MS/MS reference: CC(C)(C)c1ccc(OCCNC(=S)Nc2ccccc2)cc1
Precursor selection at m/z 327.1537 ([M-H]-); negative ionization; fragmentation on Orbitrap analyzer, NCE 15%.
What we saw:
# +++ (30-100%)
149.0963 [C10H13O-] 117.0451
# ++ (5-30%)
177.0482 [C9H9N2S-] 327.1529 [C19H23N2OS-]
# + (0-5%)
57.9751 [CNS-]
